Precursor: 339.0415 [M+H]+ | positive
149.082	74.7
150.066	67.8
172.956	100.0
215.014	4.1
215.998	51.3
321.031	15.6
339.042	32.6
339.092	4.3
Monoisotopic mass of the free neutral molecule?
338.0337
MolecularFormula:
C14H12Cl2N4O2
Parent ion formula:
C14H13Cl2N4O2+
Output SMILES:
O=C(NCCNC(=O)c1ccc(Cl)cc1Cl)c1cnccn1
Which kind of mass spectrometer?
Orbitrap ID-X
CE:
NCE 20
